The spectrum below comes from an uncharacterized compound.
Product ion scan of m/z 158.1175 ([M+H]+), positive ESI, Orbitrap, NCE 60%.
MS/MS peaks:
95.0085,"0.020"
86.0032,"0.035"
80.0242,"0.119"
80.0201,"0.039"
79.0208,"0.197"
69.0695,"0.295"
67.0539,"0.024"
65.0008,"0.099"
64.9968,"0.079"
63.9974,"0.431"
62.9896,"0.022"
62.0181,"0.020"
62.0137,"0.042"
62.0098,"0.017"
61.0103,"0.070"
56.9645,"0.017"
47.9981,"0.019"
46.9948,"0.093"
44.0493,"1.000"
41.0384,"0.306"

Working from [M+H]+: M = 158.1175 - 1.0073 = 157.1102 Da.
Only C8H15NO2 fits within 5 ppm (-0.4 ppm, RDBE 2).
Observed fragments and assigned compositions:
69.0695 C5H9+, loss of C3H7NO2
44.0493 C2H6N+, loss of C6H10O2
41.0384 C3H5+, loss of C5H11NO2
Cleaved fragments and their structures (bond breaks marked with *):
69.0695 *C1CCCC1
Assigned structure CC(NC1CCCC1)C(=O)O; molecular formula C8H15NO2.
